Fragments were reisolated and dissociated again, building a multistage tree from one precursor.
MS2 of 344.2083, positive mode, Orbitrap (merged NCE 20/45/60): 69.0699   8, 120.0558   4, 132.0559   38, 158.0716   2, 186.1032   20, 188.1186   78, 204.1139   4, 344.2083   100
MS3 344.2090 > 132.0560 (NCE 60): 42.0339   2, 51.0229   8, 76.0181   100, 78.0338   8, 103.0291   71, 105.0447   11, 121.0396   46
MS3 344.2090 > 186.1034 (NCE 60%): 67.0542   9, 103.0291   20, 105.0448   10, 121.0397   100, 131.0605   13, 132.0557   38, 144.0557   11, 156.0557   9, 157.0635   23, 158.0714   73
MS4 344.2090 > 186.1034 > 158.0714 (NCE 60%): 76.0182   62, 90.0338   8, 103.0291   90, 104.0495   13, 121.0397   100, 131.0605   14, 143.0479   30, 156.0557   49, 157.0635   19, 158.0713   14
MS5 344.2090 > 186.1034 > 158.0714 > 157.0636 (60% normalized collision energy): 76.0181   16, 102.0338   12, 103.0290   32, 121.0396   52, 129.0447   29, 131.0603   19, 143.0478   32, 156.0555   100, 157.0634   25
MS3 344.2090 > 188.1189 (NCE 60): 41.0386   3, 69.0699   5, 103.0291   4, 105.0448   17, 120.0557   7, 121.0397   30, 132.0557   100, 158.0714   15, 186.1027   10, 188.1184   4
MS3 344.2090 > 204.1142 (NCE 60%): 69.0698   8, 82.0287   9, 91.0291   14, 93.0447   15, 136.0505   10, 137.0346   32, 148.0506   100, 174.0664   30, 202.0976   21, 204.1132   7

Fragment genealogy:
C18H26N5O2+ -(C11H20N2O2)-> C7H6N3+
1. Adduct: [M+H]+
2. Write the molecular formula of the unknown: C18H25N5O2
3. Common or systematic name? N-BUTYL-N-METHYL-3-[2-(PIPERIDIN-1-YL)PYRIDIN-4-YL]-1,2,4-OXADIAZOLE-5-CARBOXAMIDE
4. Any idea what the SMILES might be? CCCCN(C)C(=O)c1nc(-c2ccnc(N3CCCCC3)c2)no1
